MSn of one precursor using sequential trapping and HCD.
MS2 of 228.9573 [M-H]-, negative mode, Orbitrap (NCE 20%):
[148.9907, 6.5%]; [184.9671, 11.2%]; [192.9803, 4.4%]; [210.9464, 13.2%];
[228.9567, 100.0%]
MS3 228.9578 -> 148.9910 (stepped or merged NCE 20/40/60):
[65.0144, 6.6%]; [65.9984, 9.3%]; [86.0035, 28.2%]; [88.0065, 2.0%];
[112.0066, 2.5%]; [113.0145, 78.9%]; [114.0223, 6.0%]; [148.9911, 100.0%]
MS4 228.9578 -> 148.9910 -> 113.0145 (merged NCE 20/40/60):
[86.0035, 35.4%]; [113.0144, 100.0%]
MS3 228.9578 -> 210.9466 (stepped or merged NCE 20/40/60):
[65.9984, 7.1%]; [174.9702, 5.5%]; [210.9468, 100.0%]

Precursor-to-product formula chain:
C8H3Cl2N2O2- -(CHClO2)-> C7H2ClN2- -(ClH)-> C7HN2-
C8H3Cl2N2O2- -(H2O)-> C8HCl2N2O-
Q: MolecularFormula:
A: C8H4Cl2N2O2
Q: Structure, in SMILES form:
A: O=Nc1c(O)[nH]c2c(Cl)c(Cl)ccc12
